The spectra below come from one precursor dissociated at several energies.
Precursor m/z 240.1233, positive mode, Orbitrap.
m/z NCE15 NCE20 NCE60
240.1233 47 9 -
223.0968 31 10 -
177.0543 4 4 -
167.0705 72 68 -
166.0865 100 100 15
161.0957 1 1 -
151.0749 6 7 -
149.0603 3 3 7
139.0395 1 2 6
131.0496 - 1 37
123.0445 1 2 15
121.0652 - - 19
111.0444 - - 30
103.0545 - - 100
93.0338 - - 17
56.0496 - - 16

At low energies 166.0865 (C9H12NO2+) dominates the spectrum; 103.0545 (C8H7+) does so at high energies.
Adduct	[M+H]+
Fragments	223.0968 C12H15O4+; 167.0705 C9H11O3+; 166.0865 C9H12NO2+; 131.0496 C9H7O+; 123.0445 C7H7O2+; 121.0652 C8H9O+; 111.0444 C6H7O2+; 103.0545 C8H7+
Formula	C12H17NO4
Smiles	CCOC(=O)C(C)(N)Cc1ccc(O)c(O)c1
Name	Methyldopate
